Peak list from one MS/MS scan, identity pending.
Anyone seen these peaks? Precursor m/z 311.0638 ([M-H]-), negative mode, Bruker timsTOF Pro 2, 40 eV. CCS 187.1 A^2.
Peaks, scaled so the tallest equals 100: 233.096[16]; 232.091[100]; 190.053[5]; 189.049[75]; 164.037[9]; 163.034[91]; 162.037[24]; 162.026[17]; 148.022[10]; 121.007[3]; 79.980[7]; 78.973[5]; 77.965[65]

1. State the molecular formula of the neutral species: C12H16N4O2S2
2. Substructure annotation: sulfonamide, benzene ring, piperazine, thiazole
3. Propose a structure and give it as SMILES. c12nc(N3CCN(S(N)(=O)=O)CC3)sc1cccc2C
